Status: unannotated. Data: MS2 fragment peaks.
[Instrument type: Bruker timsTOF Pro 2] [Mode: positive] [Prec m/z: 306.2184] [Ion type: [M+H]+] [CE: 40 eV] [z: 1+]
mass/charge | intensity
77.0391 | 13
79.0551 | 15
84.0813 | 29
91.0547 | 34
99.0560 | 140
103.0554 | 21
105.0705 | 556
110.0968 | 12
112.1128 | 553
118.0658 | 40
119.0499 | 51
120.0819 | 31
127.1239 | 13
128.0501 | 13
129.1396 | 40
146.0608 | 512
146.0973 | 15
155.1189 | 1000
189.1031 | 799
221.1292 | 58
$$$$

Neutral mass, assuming [M+H]+: 306.2184 - 1.0073 = 305.2111 Da.
Entry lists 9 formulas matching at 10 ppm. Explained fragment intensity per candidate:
C17H27N3O2 +2.6 ppm, 100%
C12H28ClN7 +5.4 ppm, 52%
C10H24FN9O +7.7 ppm, 67%
C17H27N3O2 is favoured by the fragmentation data (+2.6 ppm; RDBE 6).
How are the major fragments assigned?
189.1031 C11H13N2O+, loss of C6H15NO
155.1189 C8H15N2O+, loss of C9H13NO
146.0608 C9H8NO+, loss of C8H20N2O
112.1128 C7H14N+, loss of C10H14N2O2
105.0705 C8H9+, loss of C9H19N3O2
Proposed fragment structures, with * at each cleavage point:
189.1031 *CCNC(=O)NCc1ccccc1C*
155.1189 *C(=O)NCCN1CCCCC1
146.0608 *Cc1ccccc1CNC(*)=O
112.1128 *CCN1CCCCC1
Our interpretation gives 3-{[2-(methoxymethyl)phenyl]methyl}-1-[2-(piperidin-1-yl)ethyl]urea (C17H27N3O2): c1(COC)ccccc1CNC(=O)NCCN1CCCCC1
